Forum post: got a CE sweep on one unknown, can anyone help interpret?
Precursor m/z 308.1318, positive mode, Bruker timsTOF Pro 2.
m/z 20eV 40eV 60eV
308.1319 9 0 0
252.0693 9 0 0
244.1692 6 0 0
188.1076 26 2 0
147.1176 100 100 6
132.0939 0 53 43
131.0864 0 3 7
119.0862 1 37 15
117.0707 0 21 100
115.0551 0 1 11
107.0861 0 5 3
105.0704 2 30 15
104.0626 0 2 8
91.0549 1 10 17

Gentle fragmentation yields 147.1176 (C11H15+) as the main ion, while stronger fragmentation makes 117.0707 (C9H9+) the main ion.
ADDUCT: [M+H]+
FORMULA: C16H21NO3S
SMILES: C(c1ccc(C(C)(C)C)cc1)S(=O)(=O)Cc1cc(C)no1
